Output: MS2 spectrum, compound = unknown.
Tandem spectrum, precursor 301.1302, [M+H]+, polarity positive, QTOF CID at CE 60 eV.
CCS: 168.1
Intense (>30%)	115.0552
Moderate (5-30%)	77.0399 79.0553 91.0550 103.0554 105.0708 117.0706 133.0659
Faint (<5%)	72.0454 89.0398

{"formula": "C15H16N4O3", "smiles": "O=C(CCn1ccnn1)NC1CC(C(=O)O)c2ccccc21", "name": "3-[3-(1H-1,2,3-triazol-1-yl)propanamido]-2,3-dihydro-1H-indene-1-carboxylic acid"}
